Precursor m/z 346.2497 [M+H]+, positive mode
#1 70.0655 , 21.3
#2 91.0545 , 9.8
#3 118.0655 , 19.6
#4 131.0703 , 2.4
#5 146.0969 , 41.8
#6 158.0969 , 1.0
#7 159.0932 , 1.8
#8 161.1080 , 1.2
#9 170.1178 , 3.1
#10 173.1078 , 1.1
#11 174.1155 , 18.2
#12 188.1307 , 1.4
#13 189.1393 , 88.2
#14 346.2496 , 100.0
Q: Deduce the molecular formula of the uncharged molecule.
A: C20H31N3O2
Q: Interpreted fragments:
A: 189.1393 C12H17N2+; 174.1155 C11H14N2+; 170.1178 C9H16NO2+; 146.0969 C10H12N+; 118.0655 C8H8N+; 91.0545 C7H7+; 70.0655 C4H8N+
Q: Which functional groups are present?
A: amide; methoxy; tertiary amine; aniline nitrogen; benzene ring; piperidine; piperazine
Q: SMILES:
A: COC1CCN(C(=O)CCN2CCN(c3cccc(C)c3)CC2)CC1
Q: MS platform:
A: Bruker timsTOF Pro 2
Q: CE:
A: 20/40/60 eV combined
Q: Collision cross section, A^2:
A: 196.1
